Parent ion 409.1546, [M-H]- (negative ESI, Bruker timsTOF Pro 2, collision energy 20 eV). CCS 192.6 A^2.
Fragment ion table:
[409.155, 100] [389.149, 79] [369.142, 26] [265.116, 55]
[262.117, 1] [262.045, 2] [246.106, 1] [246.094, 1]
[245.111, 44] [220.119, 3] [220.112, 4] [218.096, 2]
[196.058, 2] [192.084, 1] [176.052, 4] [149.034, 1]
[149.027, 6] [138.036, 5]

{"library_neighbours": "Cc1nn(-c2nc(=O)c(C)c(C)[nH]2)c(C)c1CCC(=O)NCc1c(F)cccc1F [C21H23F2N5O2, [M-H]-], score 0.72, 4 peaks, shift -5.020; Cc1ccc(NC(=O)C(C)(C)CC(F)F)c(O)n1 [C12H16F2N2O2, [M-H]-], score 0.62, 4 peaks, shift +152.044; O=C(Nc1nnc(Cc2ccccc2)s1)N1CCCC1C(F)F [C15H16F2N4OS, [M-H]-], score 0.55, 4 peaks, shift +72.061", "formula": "C21H22F4N2O2", "smiles": "CC(C)(CCC(=O)NCc1ccc(F)cc1F)C(=O)NCc1ccc(F)cc1F", "name": "N,N'-bis[(2,4-difluorophenyl)methyl]-2,2-dimethylpentanediamide"}
